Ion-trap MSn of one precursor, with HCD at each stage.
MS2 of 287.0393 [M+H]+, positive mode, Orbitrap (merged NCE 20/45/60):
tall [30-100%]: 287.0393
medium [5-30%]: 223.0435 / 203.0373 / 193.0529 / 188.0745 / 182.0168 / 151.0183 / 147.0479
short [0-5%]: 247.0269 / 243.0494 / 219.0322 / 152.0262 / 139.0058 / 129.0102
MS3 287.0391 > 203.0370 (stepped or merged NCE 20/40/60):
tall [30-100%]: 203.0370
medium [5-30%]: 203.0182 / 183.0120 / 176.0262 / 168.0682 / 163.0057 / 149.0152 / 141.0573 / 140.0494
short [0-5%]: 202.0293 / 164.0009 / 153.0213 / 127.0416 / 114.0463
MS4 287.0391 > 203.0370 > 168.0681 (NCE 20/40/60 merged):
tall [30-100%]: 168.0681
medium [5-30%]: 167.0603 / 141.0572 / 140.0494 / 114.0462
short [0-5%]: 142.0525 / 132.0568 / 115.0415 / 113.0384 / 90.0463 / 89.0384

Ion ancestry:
C12H10ClF2N2O2+ -(CH2F2O2)-> C11H8ClN2+ -(Cl)-> C11H8N2+
Which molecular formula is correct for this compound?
C12H9ClF2N2O2
Give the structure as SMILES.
Cc1nn(-c2ccccc2Cl)c(C(F)F)c1C(=O)O
